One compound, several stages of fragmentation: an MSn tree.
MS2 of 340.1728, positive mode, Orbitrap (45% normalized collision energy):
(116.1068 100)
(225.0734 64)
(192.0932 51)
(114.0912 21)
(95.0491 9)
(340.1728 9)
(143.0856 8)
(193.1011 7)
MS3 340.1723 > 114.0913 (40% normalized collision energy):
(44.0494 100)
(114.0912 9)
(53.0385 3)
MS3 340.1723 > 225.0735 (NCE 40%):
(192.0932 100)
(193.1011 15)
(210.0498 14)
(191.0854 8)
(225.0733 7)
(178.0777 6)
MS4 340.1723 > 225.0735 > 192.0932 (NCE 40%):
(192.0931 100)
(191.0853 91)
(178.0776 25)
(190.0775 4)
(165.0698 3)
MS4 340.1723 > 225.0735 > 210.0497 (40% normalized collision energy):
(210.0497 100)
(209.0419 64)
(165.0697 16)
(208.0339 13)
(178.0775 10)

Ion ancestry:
C21H26NOS+ -(C15H14S)-> C6H12NO+
C21H26NOS+ -(C6H13NO)-> C15H13S+ -(HS)-> C15H12+
C21H26NOS+ -(C6H13NO)-> C15H13S+ -(CH3)-> C14H10S+
Ionized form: [M+H]+
Which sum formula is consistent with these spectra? C21H25NOS
Translate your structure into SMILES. Cc1ccc2c(c1)C(OC1CCN(C)CC1)c1ccccc1CS2
